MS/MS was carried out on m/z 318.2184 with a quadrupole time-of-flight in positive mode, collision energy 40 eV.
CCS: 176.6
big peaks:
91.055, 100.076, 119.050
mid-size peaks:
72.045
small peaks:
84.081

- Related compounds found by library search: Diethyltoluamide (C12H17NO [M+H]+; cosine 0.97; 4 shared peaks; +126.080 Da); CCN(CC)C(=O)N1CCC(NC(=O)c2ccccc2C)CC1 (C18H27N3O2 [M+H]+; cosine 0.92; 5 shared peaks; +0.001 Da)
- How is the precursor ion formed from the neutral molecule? [M+H-2H2O]+
- Give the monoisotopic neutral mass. 353.2315
- Which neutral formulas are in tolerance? C11H31N9O2S (+0.3 ppm), C18H31N3O4 (+2.3 ppm), C13H29F2N7O2 (-8.0 ppm), C16H30F3N3O2 (+9.2 ppm); 26 CHNOPSFCl formulas within 10 ppm
- Formula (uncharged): C18H31N3O4
- For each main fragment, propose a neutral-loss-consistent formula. 119.050 C8H7O+, 100.076 C5H10NO+, 84.081 C5H10N+, 72.045 C3H6NO+
- Diagnostic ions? 84.081 = tetrahydropyridinium (piperidine type)
- Index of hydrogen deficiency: 5
- Tentative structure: CCOC(=O)C1CCN(C(=O)CCNC(=O)NC2CCCCC2)CC1
